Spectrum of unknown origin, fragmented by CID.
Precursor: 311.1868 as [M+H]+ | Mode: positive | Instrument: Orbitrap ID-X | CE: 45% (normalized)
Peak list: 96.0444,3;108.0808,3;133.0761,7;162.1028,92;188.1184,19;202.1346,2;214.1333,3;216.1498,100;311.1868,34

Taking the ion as [M+H]+, the neutral mass is 311.1868 - 1.0073 = 310.1795 Da.
11 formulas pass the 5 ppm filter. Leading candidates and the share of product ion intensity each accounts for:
C10H24ClFN8 -0.4 ppm, 53%
C18H22N4O +0.5 ppm, 100%
C8H20F2N10O +1.8 ppm, 97%
C15H23FN4O2 -3.2 ppm, 99%
Final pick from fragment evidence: C18H22N4O, at +0.5 ppm, RDBE 10.
Which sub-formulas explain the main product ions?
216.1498 C13H18N3+, loss of C5H5NO
214.1333 C13H16N3+, loss of C5H7NO
188.1184 C11H14N3+, loss of C7H9NO
162.1028 C9H12N3+, loss of C9H11NO
133.0761 C8H9N2+, loss of C10H14N2O
108.0808 C7H10N+, loss of C11H13N3O
Here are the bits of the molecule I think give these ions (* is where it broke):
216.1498 *CC1CCN(c2cc(C)nc(C3CC3)n2)C1
214.1333 *CC1CCN(c2cc(C)nc(C3CC3)n2)C1
133.0761 *c1cc(C)nc(C2CC2)n1
Annotation: Cc1cc(N2CCC(COc3ccccn3)C2)nc(C2CC2)n1, C18H22N4O
